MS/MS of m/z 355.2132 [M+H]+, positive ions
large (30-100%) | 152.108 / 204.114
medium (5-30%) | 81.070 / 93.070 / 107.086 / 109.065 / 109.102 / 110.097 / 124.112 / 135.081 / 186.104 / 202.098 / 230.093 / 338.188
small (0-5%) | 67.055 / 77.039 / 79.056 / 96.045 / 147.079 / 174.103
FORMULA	C20H26N4O2
SMILES	O=C(CC1CC2CCC(C1)N2)Nc1ccc2[nH]c(C3CCCO3)nc2c1
INSTRUMENT	Bruker timsTOF Pro 2
COLLISION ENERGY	40 eV
CCS	200.0
